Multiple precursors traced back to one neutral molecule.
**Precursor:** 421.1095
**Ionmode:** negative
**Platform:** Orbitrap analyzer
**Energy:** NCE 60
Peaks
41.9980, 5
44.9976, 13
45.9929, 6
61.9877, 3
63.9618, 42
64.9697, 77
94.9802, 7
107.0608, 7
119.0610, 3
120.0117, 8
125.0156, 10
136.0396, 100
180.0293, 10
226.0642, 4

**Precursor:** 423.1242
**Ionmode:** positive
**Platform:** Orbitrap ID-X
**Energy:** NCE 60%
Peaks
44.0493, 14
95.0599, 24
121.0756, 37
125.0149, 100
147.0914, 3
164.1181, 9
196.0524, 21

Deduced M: 422.1168 from 421.1095 as [M-H]-, 422.1169 from 423.1242 as [M+H]+.
- Which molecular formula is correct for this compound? C19H23ClN4O3S
- Which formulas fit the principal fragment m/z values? from the [M-H]- precursor, 125.0156 C7H6Cl-; 120.0117 C3H6NO2S-; 107.0608 C6H7N2-; 64.9697 HO2S-; 63.9618 O2S-
- Give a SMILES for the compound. O=C(Cc1ccccc1Cl)NCCS(=O)(=O)N1CCN(c2ccccn2)CC1
